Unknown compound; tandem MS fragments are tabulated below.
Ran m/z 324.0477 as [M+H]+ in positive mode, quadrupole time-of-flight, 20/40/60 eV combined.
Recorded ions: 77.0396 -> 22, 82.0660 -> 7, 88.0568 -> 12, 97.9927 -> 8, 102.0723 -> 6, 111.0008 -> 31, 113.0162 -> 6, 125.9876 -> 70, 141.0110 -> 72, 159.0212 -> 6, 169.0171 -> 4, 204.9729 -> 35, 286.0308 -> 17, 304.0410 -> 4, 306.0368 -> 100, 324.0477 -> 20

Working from [M+H]+: M = 324.0477 - 1.0073 = 323.0404 Da.
Accurate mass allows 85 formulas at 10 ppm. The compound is C12H15ClFNO4S (+3.1 ppm, 5 rings plus double bonds).
Major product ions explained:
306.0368 C12H14ClFNO3S+, loss of water (H2O)
304.0410 C12H15ClNO4S+, loss of hydrogen fluoride (FH)
102.0723 C5H9FN+, loss of C7H7ClO4S
88.0568 C4H7FN+, loss of C8H9ClO4S
82.0660 C5H8N+, loss of C7H8ClFO4S
The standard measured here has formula C12H15ClFNO4S and structure O(C)c1ccc(Cl)c(S(=O)(=O)N2CC(F)CC2CO)c1.
